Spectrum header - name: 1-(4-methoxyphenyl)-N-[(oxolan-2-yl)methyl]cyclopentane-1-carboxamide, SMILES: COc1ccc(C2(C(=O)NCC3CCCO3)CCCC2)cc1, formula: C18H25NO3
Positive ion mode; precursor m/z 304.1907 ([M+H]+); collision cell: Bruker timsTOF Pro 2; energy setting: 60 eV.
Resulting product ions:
77.0392 4 C6H5+
78.0469 3 C6H6+
91.0551 9 C7H7+
119.0497 2 C8H7O+
121.0653 100 C8H9O+
134.0735 7 C9H10O+
175.1123 2 C12H15O+
Collision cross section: 174.5
